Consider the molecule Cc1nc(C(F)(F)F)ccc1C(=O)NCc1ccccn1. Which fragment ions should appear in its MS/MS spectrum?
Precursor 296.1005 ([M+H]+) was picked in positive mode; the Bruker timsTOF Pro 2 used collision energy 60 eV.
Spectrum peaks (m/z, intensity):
91.042 = 17; 92.050 = 26; 110.041 = 70; 113.020 = 45; 120.025 = 26; 133.026 = 36; 140.031 = 100; 160.038 = 84
Collision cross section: 167.6
